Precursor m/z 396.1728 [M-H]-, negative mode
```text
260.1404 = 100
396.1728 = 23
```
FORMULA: C22H24FN3O3
SMILES: CNC(=O)c1cccc(NC(=O)C2CCCN(C(=O)Cc3ccc(F)cc3)C2)c1
INSTRUMENT: Bruker timsTOF Pro 2
COLLISION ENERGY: 20 eV
CCS: 204.3
